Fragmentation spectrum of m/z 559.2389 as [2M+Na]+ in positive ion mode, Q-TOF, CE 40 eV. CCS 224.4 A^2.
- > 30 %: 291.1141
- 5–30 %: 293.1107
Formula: C13H20N2O2S
Precursor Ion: C26H40N4NaO4S2+
